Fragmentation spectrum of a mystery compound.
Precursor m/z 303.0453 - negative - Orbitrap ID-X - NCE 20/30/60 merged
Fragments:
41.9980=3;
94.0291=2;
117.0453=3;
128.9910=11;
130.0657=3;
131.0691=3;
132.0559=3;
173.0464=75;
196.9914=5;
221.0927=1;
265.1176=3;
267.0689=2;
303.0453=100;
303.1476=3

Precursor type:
[M-H]-
Neutral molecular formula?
C14H10ClFN4O
Molecular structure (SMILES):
Cc1ccn2c(NC(=O)c3cc(F)ccc3Cl)nnc2c1
Identify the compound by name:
2-chloro-5-fluoro-N-{7-methyl-[1,2,4]triazolo[4,3-a]pyridin-3-yl}benzamide
